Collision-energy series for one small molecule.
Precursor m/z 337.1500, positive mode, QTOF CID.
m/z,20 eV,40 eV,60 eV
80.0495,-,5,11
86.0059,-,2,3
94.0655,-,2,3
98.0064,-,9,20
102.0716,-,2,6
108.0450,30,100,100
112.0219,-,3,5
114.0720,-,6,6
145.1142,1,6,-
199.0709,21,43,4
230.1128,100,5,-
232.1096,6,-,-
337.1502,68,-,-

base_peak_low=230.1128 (C10H17FN3S+); base_peak_high=108.0450 (C6H6NO+)
1. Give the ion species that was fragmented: [M+H]+
2. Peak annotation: 230.1128 C10H17FN3S+, 199.0709 C9H12FN2S+, 108.0450 C6H6NO+, 98.0064 C4H4NS+, 80.0495 C5H6N+
3. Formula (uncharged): C16H21FN4OS
4. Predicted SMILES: Cc1[nH]ccc1C(=O)N(C)CC1CC(F)CN1Cc1nccs1
